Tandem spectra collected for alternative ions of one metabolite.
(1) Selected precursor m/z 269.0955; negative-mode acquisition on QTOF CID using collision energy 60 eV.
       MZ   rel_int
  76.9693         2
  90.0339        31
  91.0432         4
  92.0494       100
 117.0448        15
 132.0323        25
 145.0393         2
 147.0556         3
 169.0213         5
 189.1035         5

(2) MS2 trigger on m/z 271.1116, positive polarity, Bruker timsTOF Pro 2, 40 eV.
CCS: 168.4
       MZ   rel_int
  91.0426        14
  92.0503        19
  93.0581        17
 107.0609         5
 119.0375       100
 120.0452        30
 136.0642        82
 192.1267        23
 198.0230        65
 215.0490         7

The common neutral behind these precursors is 270.1028 from 269.0955 as [M-H]-, 270.1043 from 271.1116 as [M+H]+.
Q: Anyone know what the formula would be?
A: C12H18N2O3S
Q: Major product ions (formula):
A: from the [M-H]- precursor, 189.1035 C11H13N2O-, 132.0323 C7H4N2O-, 117.0448 C7H5N2-, 92.0494 C6H6N-, 90.0339 C6H4N-
Q: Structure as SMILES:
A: N(CC(C)C)C(=O)c1ccc(NS(C)(=O)=O)cc1
Q: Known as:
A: 4-methanesulfonamido-N-(2-methylpropyl)benzamide
